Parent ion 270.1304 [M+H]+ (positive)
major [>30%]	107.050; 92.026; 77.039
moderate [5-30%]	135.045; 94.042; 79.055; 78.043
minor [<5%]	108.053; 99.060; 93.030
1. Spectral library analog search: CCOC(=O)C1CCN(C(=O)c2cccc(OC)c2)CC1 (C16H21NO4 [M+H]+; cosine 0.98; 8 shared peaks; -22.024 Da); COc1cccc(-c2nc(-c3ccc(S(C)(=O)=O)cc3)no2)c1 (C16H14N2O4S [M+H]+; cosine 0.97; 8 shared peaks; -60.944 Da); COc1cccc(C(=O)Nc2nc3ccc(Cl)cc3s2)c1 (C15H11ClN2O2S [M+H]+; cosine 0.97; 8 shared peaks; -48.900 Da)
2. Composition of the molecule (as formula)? C14H17F2NO2
3. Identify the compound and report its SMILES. COc1cccc(C(=O)NCC2CCCC2(F)F)c1
4. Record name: N-[(2,2-difluorocyclopentyl)methyl]-3-methoxybenzamide
5. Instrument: Bruker timsTOF Pro 2
6. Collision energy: 60 eV
7. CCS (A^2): 159.1
